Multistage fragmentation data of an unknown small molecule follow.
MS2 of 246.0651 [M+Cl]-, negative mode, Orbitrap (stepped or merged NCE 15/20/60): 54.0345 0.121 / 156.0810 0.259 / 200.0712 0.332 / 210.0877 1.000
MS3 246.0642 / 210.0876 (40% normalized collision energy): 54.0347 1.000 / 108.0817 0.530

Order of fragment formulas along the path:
C9H13ClN3O3-, minus ClH gives C9H12N3O3-
Formula: C9H13N3O3
Smiles: Cn1cc(C2OCCCC2C(=O)O)nn1
